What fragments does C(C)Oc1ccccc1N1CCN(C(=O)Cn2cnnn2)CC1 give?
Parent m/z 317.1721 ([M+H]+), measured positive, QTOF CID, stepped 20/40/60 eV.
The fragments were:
strong (>30%): 120.045 [C7H6NO+] 134.061 [C8H8NO+] 152.082 204.124 205.134 [C12H17N2O+] 232.145 261.172 289.166
Collision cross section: 171.4
